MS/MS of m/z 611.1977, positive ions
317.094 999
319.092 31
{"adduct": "[2M+Na]+", "formula": "C14H18N2O3S", "instrument": "Bruker timsTOF Pro 2", "collision_energy": "40 eV", "ccs": "246.1"}
